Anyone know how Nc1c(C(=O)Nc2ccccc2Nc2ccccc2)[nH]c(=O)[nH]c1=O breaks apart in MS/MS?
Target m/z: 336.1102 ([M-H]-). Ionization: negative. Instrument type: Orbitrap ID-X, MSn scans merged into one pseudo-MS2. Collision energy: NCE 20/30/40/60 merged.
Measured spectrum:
m/e: 336.1096 318.0991 275.0937 266.0933 220.0879 209.0719 183.0928 142.0410 133.0407 132.0329 126.0306 117.0458 83.0248 82.0410 65.0144 41.9983
RA: 51.2 12.3 36.2 5.8 3.8 100.0 4.4 3.3 20.7 19.7 39.6 9.8 5.8 4.6 5.2 51.9
assignment: [C17H14N5O3-] [C17H12N5O2-] [C16H11N4O-] - - [C13H9N2O-] [C12H11N2-] - [C7H5N2O-] [C7H4N2O-] [C4H4N3O2-] [C7H5N2-] [C3H3N2O-] [C3H4N3-] [C3HN2-] [CNO-]
